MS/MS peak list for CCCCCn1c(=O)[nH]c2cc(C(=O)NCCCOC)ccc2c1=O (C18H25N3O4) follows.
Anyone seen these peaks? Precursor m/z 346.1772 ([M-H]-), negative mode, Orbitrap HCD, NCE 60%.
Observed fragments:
tall [>30%] | 41.998 [CNO-] 276.098 [C13H14N3O4-]
medium [5-30%] | 118.029 161.035 [C8H5N2O2-] 231.113 [C13H15N2O2-] 233.092 [C12H13N2O3-] 346.176 [C18H24N3O4-]
short [<5%] | 75.023 190.086 274.119 [C14H16N3O3-] 286.119 [C15H16N3O3-]
